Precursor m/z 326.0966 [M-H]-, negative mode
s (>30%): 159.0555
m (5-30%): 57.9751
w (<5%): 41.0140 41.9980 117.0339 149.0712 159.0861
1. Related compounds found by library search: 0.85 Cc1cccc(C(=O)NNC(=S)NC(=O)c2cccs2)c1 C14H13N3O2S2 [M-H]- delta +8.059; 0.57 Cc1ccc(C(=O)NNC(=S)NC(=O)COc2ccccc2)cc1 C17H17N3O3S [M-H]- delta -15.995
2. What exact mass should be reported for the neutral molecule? 327.1041
3. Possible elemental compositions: C17H17N3O2S (-0.8 ppm), C8H19FN7O2PS (-1.2 ppm), C15H11F2N7 (-1.6 ppm), C10H20ClFN5O2P (+3.5 ppm), C11H19ClF5NO2 (+4.4 ppm); 29 CHNOPSFCl formulas within 5 ppm
4. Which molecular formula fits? C17H17N3O2S
5. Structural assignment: Cc1cccc(C(=O)NC(=S)NNC(=O)Cc2ccccc2)c1
6. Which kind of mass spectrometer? Orbitrap ID-X
7. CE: NCE 60%
